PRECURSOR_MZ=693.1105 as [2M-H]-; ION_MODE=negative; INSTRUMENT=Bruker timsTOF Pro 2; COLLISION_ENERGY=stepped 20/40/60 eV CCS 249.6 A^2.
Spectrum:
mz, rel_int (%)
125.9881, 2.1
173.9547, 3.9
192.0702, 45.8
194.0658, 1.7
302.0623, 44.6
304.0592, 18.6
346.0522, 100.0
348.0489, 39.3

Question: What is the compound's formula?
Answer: C14H18ClNO5S
Question: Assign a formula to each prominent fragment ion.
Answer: 346.0522 C14H17ClNO5S-, 302.0623 C13H17ClNO3S-, 192.0702 C7H14NO3S-
Question: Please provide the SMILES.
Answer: CC1CCN(S(=O)(=O)c2cc(Cl)cc(C(=O)O)c2)CC(C)O1
Question: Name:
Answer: rac-3-chloro-5-{[(2R,7S)-2,7-dimethyl-1,4-oxazepan-4-yl]sulfonyl}benzoic acid
